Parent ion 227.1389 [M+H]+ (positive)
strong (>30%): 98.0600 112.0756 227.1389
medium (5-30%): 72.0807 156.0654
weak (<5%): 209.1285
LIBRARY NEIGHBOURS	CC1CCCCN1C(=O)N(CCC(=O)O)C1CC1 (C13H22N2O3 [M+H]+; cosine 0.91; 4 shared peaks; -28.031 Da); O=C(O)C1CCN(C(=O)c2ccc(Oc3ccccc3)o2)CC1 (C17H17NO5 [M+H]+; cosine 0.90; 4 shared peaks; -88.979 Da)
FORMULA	C11H18N2O3
FRAGMENTS	156.0654 C7H10NO3+, 112.0756 C6H10NO+, 98.0600 C5H8NO+
NEUTRAL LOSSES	C4H9N (pyrrolidine) to 156.0654
GROUPS	carboxylic acid; urea; piperidine; pyrrolidine
SMILES	O=C(O)C1CCN(C(=O)N2CCCC2)CC1
INSTRUMENT	Orbitrap ID-X
COLLISION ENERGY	NCE 15%
